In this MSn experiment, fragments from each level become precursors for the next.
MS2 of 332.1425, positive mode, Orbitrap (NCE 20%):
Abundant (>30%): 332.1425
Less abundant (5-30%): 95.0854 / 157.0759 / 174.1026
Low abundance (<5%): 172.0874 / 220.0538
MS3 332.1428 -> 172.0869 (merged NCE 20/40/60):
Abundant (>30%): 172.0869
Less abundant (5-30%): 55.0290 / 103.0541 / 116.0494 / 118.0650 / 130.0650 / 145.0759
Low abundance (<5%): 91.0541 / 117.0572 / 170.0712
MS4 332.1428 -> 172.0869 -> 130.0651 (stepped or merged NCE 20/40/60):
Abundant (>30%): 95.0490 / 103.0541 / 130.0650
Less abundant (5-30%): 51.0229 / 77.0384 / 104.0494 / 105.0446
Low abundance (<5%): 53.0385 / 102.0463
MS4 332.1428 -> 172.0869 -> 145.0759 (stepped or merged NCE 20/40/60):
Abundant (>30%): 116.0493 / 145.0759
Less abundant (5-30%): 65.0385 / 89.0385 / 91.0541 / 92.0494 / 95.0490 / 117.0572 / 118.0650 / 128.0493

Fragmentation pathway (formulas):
C17H22N3O2S+ -(C7H12O2S)-> C10H10N3+ -(CH2N2)-> C9H8N+
C17H22N3O2S+ -(C7H12O2S)-> C10H10N3+ -(CHN)-> C9H9N2+
adduct	[M+H]+
formula	C17H21N3O2S
smiles	O=S(=O)(CC1CC2(CC2)C1)NCc1ccccc1-n1ccnc1
